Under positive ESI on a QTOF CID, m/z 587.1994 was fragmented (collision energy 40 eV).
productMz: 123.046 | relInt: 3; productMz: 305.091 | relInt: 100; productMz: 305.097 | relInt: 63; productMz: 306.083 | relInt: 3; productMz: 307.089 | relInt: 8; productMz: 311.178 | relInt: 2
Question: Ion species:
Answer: [2M+Na]+
Question: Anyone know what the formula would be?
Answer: C13H18N2O3S
Question: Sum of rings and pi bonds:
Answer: 6
Question: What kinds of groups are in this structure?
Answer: amide, methoxy, pyrrolidine, thiazole
Question: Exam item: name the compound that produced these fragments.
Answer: 4-[(3R)-3-methoxypyrrolidine-1-carbonyl]-2-(oxolan-2-yl)-1,3-thiazole
Question: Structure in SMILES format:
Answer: COC1CCN(C(=O)c2csc(C3CCCO3)n2)C1
